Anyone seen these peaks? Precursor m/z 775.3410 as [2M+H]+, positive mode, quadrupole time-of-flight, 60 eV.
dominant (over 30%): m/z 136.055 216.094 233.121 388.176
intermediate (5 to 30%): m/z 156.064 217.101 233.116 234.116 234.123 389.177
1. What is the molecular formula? C20H20F3N5
2. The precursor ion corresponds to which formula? C40H41F6N10+
3. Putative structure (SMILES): CC(NC1CCc2nnc(-c3ccc(F)cc3)n2C1)c1ccc(C(F)F)nc1
